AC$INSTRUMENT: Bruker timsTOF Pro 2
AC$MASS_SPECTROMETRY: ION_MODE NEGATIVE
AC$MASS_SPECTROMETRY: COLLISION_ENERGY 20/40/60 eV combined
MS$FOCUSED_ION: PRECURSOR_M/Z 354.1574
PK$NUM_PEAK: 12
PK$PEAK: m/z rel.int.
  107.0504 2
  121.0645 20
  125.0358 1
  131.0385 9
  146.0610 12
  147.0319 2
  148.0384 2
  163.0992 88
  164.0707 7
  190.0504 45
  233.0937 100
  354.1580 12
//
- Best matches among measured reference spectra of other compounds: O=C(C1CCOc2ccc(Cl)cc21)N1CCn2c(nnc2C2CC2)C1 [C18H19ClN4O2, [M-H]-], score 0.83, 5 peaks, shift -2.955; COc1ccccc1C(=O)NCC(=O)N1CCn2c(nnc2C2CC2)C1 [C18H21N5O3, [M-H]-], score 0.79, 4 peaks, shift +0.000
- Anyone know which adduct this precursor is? [M-H]-
- Candidate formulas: C18H21N5O3 (+0.7 ppm), C15H25ClF3N3O (+2.4 ppm), C12H26ClN5O5 (+6.8 ppm), C18H21F4N3 (-7.0 ppm), C14H25N7S2 (+9.5 ppm); 47 CHNOPSFCl formulas within 10 ppm
- What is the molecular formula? C18H21N5O3
- Sum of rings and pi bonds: 11
- SMILES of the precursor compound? n1nc2n(c1C1CC1)CCN(C(=O)CNC(=O)c1cccc(OC)c1)C2
